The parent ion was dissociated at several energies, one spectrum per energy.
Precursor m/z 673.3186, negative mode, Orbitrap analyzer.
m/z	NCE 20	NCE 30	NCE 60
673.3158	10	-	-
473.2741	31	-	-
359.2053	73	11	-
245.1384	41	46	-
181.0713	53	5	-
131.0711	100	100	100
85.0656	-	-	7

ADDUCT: [M+Cl]-
FRAGMENTS: 473.2741 C24H41O9-, 359.2053 C18H31O7-, 245.1384 C12H21O5-, 181.0713 C6H13O6-, 131.0711 C6H11O3-
FORMULA: C30H54O14
CLASS: Peptidomimetics / Depsipeptides
SMILES: OC(CO)C(O)C(O)C(O)COC(=O)C(OC(=O)C(OC(=O)C(OC(=O)C(O)C(C)CC)C(C)CC)C(C)CC)C(C)CC
